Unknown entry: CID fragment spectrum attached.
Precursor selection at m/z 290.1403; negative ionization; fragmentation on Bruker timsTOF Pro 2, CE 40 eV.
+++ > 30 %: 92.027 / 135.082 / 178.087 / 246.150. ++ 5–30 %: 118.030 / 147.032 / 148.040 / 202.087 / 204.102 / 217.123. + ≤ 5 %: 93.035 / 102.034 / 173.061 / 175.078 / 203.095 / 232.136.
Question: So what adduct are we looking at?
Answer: [M-H]-
Question: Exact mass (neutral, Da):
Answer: 291.1471
Question: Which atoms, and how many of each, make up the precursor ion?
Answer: C16H20NO4-
Question: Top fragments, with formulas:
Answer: 246.150 C15H20NO2-, 178.087 C10H12NO2-, 148.040 C8H6NO2-, 135.082 C9H11O-, 92.027 C6H4O-
Question: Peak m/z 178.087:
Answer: C10H12NO2-
Question: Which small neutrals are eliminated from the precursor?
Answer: CO2 (carbon dioxide) to 246.150
Question: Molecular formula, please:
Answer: C16H21NO4
Question: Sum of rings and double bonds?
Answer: 7
Question: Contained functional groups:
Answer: carboxylic acid; amide; benzene ring; pyrrolidine
Question: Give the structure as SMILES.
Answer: O=C(O)C1(C)CCN(C(=O)c2cccc(OCCC)c2)C1
